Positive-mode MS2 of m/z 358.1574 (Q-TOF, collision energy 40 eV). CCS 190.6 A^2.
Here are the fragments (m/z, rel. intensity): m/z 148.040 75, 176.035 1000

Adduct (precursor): [M+H]+
Composition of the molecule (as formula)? C19H20FN3O3
Fragment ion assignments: 176.035 C9H6NO3+; 148.040 C8H6NO2+
Name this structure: N-[2-(dimethylamino)-2-(3-fluorophenyl)ethyl]-3-oxo-3,4-dihydro-2H-1,4-benzoxazine-7-carboxamide
Structure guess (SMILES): CN(C)C(CNC(=O)c1ccc2c(c1)OCC(=O)N2)c1cccc(F)c1
